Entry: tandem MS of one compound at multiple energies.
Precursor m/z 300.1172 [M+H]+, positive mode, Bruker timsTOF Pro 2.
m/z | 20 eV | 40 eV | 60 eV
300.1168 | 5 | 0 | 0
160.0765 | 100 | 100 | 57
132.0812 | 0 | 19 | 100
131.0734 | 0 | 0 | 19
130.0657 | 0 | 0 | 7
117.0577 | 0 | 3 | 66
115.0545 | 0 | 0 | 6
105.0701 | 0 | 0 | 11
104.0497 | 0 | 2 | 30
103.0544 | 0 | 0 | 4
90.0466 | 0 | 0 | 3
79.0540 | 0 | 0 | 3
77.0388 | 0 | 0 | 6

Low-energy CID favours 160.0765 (C10H10NO+), whereas high-energy CID favours 132.0812 (C9H10N+).
{"formula": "C16H17N3OS", "smiles": "O=C(Nc1nc(C2CC2)cs1)c1ccc2c(c1)CCCN2"}
